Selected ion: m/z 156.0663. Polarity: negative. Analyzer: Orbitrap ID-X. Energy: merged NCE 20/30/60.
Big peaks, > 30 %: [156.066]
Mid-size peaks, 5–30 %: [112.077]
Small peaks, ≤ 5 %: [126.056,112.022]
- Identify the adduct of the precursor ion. [M-H]-
- Provide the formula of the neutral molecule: C7H11NO3
- Which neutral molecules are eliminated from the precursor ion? CH2O (formaldehyde) to 126.056; CO2 (carbon dioxide) to 112.077
- Functional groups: carboxylic acid; lactam
- Elucidated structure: CCN1CC(C(=O)O)CC1=O
